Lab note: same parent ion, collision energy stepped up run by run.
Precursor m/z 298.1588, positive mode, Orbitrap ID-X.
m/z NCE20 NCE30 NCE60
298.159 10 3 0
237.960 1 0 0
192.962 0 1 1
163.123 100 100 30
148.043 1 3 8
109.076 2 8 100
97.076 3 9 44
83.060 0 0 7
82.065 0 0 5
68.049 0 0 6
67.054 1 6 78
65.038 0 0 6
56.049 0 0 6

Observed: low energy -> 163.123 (C10H15N2+) base peak; high energy -> 109.076 (C6H9N2+) base peak.
adduct: [M+H]+
fragments: 163.123 C10H15N2+; 109.076 C6H9N2+; 97.076 C5H9N2+; 67.054 C5H7+
formula: C14H23N3O2S
smiles: Cn1cc(CN2CCS(=O)(=O)CC2)c(C2CCCC2)n1
